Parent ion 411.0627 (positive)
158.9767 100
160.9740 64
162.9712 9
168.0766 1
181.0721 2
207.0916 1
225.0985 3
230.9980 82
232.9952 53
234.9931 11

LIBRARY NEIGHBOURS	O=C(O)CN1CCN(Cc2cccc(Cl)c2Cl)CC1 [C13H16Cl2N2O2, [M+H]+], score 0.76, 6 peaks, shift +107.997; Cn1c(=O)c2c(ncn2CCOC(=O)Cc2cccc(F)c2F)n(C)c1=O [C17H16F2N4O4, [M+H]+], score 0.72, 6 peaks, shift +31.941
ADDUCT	[M+H]+
NEUTRAL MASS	410.0549
CANDIDATE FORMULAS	C14H19ClN2O8S (+0.9 ppm), C17H16Cl2N4O4 (+1.4 ppm), C17H21Cl2FO4S (+7.9 ppm); 266 CHNOPSFCl formulas within 10 ppm
FORMULA	C17H16Cl2N4O4
FRAGMENTS	230.9980 C10H9Cl2O2+; 225.0985 C9H13N4O3+; 158.9767 C7H5Cl2+
SMILES	Cn1c(=O)c2c(ncn2CCOC(=O)Cc2c(Cl)cccc2Cl)n(C)c1=O
NAME	2-(1,3-dimethyl-2,6-dioxo-2,3,6,7-tetrahydro-1H-purin-7-yl)ethyl 2-(2,6-dichlorophenyl)acetate
INSTRUMENT	Bruker timsTOF Pro 2
COLLISION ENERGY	40 eV
CCS	182.6
